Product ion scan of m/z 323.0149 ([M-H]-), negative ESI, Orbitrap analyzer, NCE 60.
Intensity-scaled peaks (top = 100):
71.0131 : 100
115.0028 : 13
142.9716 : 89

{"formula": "C15H13ClO4S", "rdbe": "9", "groups": "carboxylic acid; lactone; thioether; benzene ring; aryl chloride", "smiles": "O=C1OC2C3CC(C2Sc2ccc(Cl)cc2)C(C(=O)O)C13"}
